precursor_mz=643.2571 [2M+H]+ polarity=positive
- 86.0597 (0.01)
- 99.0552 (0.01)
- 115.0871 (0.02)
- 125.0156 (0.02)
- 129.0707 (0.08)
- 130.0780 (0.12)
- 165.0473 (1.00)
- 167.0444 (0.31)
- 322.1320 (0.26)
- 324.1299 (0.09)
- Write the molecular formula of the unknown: C16H20ClN3O2
- Assign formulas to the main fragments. 322.1320 C16H21ClN3O2+; 165.0473 C10H10Cl+; 130.0780 C10H10+
- Ring/double-bond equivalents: 8
- Tentative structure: O=C1CCN(C(=O)NC(c2ccc(Cl)cc2)C2CC2)CCN1
- MS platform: Bruker timsTOF Pro 2
- Which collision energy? stepped 20/40/60 eV
- CCS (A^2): 237.0
